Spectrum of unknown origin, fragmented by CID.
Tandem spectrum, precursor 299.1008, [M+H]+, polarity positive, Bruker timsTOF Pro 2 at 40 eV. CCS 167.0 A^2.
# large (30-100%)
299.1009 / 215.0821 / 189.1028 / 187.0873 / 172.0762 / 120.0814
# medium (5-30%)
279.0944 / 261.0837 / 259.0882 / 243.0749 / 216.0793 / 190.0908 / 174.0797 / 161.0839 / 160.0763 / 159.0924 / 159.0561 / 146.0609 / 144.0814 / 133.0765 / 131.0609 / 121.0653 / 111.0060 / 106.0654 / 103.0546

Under [M+H]+, neutral M equals 299.1008 - 1.0073 = 298.0935 Da.
45 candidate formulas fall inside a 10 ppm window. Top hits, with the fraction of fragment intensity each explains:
C9H11FN8O3 -1.0 ppm, 82%
C14H13F3N2O2 +2.1 ppm, 93%
C10H15N6O3P -2.7 ppm, 87%
Fragment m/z 279.0944 (C14H13F2N2O2+) is derivable from C14H13F3N2O2 only; C10H15N6O3P lacks the atoms for it.
Final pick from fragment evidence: C14H13F3N2O2, at +2.1 ppm, RDBE 8.
Peak-by-peak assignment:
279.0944 C14H13F2N2O2+, loss of hydrogen fluoride (FH)
261.0837 C14H11F2N2O+, loss of FH3O
259.0882 C14H12FN2O2+, loss of F2H2
243.0749 C11H10F3N2O+, loss of C3H4O
215.0821 C12H11N2O2+, loss of C2H3F3
172.0762 C11H10NO+, loss of C3H4F3NO
160.0763 C10H10NO+, loss of C4H4F3NO
Each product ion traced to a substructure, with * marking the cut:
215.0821 *C(=O)Nc1ccc(C)c(-c2nc(C)co2)c1
172.0762 *c1ccc(C)c(-c2nc(C)co2)c1
Compound: 3,3,3-trifluoro-N-[4-methyl-3-(4-methyl-1,3-oxazol-2-yl)phenyl]propanamide. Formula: C14H13F3N2O2. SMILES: FC(F)(F)CC(=O)Nc1ccc(C)c(-c2nc(C)co2)c1.
